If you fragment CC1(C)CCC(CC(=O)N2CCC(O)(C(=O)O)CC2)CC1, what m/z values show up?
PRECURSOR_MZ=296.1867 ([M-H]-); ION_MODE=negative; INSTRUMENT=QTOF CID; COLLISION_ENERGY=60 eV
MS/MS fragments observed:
M/Z	69.0352	92.0488	98.0605	144.0671	151.1125	168.1393	182.1577	196.1688
Abund	26	2	7	5	6	100	2	3
label	C4H5O-	C6H6N-	C5H8NO-	C6H10NO3-	C10H15O-	C10H18NO-	-	C12H22NO-
Collision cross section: 183.7
